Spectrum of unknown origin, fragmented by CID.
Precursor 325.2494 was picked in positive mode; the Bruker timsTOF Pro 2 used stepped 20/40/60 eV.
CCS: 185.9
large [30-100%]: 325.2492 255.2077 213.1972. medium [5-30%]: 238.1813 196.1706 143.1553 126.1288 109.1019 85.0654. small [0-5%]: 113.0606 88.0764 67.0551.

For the [M+H]+ case the neutral comes to 325.2494 - 1.0073 = 324.2421 Da.
Against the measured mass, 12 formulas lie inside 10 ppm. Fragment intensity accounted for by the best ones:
C11H32N8OS +0.4 ppm, 86%
C18H32N2O3 +2.6 ppm, 100%
C12H33N6O2P +5.7 ppm, 86%
For C18H32N2O3, m/z 196.1706 corresponds to C12H22NO+; C11H32N8OS offers no such fragment.
Fragment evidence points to C18H32N2O3; deviation +2.6 ppm, 4 rings plus double bonds.
The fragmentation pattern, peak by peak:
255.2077 C14H27N2O2+, loss of C4H6O
213.1972 C12H25N2O+, loss of C6H8O2
196.1706 C12H22NO+, loss of C6H11NO2
126.1288 C8H16N+, loss of C10H17NO3
109.1019 C8H13+, loss of C10H20N2O3
For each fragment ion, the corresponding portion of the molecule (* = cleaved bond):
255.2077 *NCC1CCC(CNC(=O)C2CCOCC2)CC1
213.1972 *NCC1CCC(CNC(=O)CCC)CC1
196.1706 *CC1CCC(CNC(=O)CCC)CC1
109.1019 *CC1CCC(C*)CC1
Identified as CCCC(=O)NCC1CCC(CNC(=O)C2CCOCC2)CC1 (molecular formula C18H32N2O3).
